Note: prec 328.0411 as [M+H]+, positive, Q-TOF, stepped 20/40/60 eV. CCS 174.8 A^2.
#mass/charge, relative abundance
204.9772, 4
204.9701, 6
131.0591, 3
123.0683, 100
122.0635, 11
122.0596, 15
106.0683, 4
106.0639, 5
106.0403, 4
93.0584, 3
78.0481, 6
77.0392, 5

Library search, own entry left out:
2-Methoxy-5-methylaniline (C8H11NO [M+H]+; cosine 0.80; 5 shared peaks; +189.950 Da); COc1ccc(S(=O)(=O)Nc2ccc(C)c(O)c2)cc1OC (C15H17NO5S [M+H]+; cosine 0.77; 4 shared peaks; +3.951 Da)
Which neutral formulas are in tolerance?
C14H14ClNO4S (+1.9 ppm), C12H7F6NO3 (+2.5 ppm), C7H17Cl2FN3O4P (+6.3 ppm), C15H12F3NS2 (-7.7 ppm); 92 CHNOPSFCl formulas within 10 ppm
What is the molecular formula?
C14H14ClNO4S
For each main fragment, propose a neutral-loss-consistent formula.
123.0683 C7H9NO+; 122.0596 C7H8NO+; 77.0392 C6H5+
Lost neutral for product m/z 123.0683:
C7H6ClO3S
Indicative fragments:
77.0392 = phenyl
Detected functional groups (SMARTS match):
phenol; methoxy; aniline nitrogen; sulfonamide; benzene ring; aryl chloride
Any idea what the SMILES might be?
COc1ccc(S(=O)(=O)Nc2c(C)cccc2O)cc1Cl
